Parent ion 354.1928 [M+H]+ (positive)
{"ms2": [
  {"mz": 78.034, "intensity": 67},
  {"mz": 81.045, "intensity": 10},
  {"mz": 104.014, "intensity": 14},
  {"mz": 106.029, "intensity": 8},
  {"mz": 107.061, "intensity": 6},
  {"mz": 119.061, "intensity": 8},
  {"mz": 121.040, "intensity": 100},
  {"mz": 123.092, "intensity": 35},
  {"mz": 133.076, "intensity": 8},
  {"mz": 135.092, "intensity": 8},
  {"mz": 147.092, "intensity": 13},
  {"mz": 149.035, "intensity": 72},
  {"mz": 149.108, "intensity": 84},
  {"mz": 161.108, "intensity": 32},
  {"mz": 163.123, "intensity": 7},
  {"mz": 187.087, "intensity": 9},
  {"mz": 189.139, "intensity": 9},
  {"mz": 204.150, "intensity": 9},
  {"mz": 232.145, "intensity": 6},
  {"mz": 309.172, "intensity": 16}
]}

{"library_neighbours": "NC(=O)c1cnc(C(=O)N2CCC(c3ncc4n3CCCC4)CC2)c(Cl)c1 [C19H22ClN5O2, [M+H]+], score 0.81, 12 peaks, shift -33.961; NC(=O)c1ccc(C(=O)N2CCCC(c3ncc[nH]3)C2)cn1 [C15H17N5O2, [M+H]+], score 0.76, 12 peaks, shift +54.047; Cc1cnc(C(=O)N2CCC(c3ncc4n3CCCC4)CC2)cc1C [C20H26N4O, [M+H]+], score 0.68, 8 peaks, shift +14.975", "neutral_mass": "353.1852", "formula": "C19H23N5O2", "fragments": "149.108 C9H13N2+; 149.035 C7H5N2O2+; 123.092 C7H11N2+; 121.040 C6H5N2O+; 78.034 C5H4N+", "smiles": "NC(=O)c1ccc(C(=O)N2CCC(c3ncc4n3CCCC4)CC2)cn1", "instrument": "Bruker timsTOF Pro 2", "collision_energy": "60 eV", "ccs": "191.3"}
